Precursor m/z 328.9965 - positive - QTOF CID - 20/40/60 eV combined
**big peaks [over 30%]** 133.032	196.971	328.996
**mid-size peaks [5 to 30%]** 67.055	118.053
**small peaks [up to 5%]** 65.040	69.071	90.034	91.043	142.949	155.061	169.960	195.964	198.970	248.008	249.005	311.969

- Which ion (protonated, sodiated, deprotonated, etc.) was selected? [M+H]+
- Give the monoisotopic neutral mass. 327.9881
- Chemical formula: C12H13BrN2O2S
- MS2 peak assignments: 311.969 C12H11BrNO2S+, 196.971 C7H6BrN2+, 169.960 C6H5BrN+, 133.032 C5H9O2S+, 118.053 C7H6N2+, 69.071 C5H9+, 67.055 C5H7+
- Please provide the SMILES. c1(NC2CCCS(=O)(=O)C2)ccc(Br)cc1C#N
